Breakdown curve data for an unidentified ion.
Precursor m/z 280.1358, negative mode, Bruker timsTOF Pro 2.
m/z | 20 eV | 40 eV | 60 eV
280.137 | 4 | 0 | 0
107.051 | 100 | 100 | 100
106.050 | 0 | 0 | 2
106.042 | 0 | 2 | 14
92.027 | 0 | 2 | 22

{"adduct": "[M-H]-", "formula": "C15H20FNO3", "smiles": "Cc1cccc(OCCN2CCC(CF)(C(=O)O)C2)c1"}
